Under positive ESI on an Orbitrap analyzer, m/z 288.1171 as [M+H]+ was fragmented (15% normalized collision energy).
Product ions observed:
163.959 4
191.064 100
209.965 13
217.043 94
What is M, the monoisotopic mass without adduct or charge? 287.1092. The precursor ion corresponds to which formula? C15H18N3OS+. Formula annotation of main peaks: 217.043 C11H9N2OS+; 191.064 C10H11N2S+. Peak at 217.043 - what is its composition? C11H9N2OS+. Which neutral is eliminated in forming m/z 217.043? C4H9N. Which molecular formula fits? C15H17N3OS. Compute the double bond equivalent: 9. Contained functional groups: urea; benzene ring; thiazole. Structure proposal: Cc1nc(-c2ccccc2NC(=O)NC2CCC2)cs1.
